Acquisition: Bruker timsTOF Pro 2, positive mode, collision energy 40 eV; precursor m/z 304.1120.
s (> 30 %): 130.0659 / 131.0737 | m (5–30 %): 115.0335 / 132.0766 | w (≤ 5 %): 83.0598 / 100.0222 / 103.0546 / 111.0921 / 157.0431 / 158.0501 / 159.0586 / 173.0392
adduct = [M+H-NH3]+
neutral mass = 320.1307
formula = C15H20N4O2S
fragments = 131.0737 C9H9N+; 130.0659 C9H8N+; 115.0335 C4H7N2S+; 111.0921 C6H11N2+; 103.0546 C8H7+
rdbe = 8
groups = primary amine, sulfonamide, benzene ring, imidazole
smiles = CCn1cc(S(=O)(=O)NC2Cc3ccccc3C2N)nc1C
